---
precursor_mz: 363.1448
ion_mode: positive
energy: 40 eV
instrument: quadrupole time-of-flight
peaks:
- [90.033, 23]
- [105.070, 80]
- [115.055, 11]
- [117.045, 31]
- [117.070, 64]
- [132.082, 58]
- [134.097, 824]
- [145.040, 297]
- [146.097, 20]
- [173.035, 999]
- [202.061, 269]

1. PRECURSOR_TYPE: [M+H]+
2. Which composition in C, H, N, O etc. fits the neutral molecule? C20H18N4O3
3. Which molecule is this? 4-oxo-N-[2-oxo-2-(1,2,3,4-tetrahydroisoquinolin-2-yl)ethyl]-3,4-dihydrophthalazine-1-carboxamide
4. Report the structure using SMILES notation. c1cccc2c(C(=O)NCC(=O)N3CCc4ccccc4C3)n[nH]c(=O)c12
